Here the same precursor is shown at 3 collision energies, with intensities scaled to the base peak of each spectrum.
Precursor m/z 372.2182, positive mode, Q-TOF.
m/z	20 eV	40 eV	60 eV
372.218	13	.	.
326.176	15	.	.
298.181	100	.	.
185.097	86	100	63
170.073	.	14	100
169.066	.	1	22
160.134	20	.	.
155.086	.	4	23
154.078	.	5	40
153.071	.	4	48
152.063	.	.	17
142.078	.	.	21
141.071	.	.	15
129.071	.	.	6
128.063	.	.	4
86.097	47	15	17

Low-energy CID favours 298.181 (C19H24NO2+), whereas high-energy CID favours 170.073 (C12H10O+).
Q: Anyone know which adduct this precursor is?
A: [M+H]+
Q: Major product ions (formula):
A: 326.176 C20H24NO3+, 298.181 C19H24NO2+, 185.097 C13H13O+, 170.073 C12H10O+, 169.066 C12H9O+, 160.134 C8H18NO2+, 155.086 C12H11+, 154.078 C12H10+
Q: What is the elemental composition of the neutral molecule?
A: C22H29NO4
Q: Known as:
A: ethyl (2S)-2-[(2S)-2-(6-methoxynaphthalen-2-yl)propanamido]-3,3-dimethylbutanoate
Q: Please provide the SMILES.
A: CCOC(=O)C(NC(=O)C(C)c1ccc2cc(OC)ccc2c1)C(C)(C)C
